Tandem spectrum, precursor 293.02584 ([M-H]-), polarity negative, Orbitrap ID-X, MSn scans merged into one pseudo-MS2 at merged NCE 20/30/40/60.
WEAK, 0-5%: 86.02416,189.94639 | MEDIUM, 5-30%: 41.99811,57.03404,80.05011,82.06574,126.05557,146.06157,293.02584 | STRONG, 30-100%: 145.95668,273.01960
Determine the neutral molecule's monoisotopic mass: 294.0338. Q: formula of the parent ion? C11H12Cl2FN2O2-. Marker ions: 41.99811 = cyanate. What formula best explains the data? C11H13Cl2FN2O2. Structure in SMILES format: CC(C)(O)C(F)CNC(=O)c1cnc(Cl)cc1Cl. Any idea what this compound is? (R)-4,6-DICHLORO-N-(2-FLUORO-3-HYDROXY-3-METHYLBUTYL)NICOTINAMIDE.
